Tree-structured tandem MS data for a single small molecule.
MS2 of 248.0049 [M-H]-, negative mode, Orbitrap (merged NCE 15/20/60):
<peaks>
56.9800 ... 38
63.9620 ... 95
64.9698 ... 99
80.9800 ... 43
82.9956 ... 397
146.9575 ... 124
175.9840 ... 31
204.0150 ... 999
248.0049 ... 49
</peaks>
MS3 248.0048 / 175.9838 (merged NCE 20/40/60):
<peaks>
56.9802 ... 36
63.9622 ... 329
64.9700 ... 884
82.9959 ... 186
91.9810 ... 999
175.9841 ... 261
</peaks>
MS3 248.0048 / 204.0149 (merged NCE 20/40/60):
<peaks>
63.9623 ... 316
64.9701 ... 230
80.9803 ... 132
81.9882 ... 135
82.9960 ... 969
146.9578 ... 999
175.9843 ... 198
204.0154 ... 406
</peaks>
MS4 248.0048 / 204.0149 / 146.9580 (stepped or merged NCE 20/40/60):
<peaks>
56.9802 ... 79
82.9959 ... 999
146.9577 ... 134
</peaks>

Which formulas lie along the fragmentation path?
C8H10NO4S2-, minus C3H4O2 gives C5H6NO2S2-
C8H10NO4S2-, minus CO2 gives C7H10NO2S2-, minus C3H7N gives C4H3O2S2-
{"formula": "C8H11NO4S2", "smiles": "CCN(C)S(=O)(=O)c1csc(C(=O)O)c1"}
